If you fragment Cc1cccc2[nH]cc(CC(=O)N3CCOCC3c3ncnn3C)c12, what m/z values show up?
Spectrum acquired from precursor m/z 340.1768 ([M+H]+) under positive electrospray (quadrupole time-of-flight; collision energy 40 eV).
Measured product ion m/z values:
84.0563	218	C3H6N3+
86.0607	121	C4H8NO+
144.0813	999	C10H10N+
169.1090	21	C7H13N4O+
172.0761	108	C11H10NO+
CCS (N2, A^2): 175.1
